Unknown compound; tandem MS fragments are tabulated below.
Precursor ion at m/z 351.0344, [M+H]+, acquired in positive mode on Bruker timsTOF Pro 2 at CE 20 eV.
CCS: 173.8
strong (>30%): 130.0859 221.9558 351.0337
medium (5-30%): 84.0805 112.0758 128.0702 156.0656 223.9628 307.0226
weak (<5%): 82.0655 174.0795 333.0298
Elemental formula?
C15H15BrN2O3
Identify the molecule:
1-(6-bromo-1H-indole-2-carbonyl)-3-methylpyrrolidine-3-carboxylic acid
Annotated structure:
CC1(C(=O)O)CCN(C(=O)c2cc3ccc(Br)cc3[nH]2)C1
